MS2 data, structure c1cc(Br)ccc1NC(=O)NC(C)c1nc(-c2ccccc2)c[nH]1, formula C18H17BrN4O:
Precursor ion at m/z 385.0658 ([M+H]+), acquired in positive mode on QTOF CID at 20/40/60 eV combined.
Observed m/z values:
> 91.0546 0.12
> 117.0576 0.03
> 118.0657 0.29
> 171.0925 1.00 "C11H11N2+"
> 188.1190 0.12 "C11H14N3+"
> 214.0977 0.03 "C12H12N3O+"
> 385.0661 0.04 "C18H18BrN4O+"
Collision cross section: 190.4
